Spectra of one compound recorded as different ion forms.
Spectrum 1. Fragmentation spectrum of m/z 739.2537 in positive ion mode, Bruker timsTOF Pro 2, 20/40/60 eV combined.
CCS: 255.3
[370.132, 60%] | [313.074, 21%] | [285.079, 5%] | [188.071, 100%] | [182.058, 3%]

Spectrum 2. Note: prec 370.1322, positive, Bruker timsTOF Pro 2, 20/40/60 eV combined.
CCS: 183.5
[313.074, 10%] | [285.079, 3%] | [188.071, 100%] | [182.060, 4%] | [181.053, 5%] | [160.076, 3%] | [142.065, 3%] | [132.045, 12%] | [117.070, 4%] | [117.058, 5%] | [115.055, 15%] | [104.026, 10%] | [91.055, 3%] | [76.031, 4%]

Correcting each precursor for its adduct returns 369.1232 from 739.2537 as [2M+H]+, 369.1249 from 370.1322 as [M+H]+.
{"formula": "C20H20ClN3O2", "fragments": "from the [M+H]+ precursor, 313.074 C17H14ClN2O2+; 188.071 C11H10NO2+; 132.045 C8H6NO+; 117.058 C8H7N+; 115.055 C9H7+", "smiles": "CN1CCN(C(=O)c2cccc(C(=O)NC3CC3)c2)c2cc(Cl)ccc21"}
